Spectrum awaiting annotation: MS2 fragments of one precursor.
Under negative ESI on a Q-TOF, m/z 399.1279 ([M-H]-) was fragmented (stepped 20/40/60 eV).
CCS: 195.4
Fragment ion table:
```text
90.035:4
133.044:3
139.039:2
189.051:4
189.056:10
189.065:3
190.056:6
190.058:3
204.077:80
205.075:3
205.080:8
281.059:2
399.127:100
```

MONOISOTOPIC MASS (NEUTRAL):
400.1347
Elemental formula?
C20H18F2N4O3
What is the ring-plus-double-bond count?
13
Detected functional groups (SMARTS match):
amide; benzene ring; pyridine; pyrimidine; aryl fluoride
Identify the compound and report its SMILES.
Cc1c(C(=O)N2CCc3cc(F)c(F)cc3C2)cnc2c1c(=O)n(C)c(=O)n2C
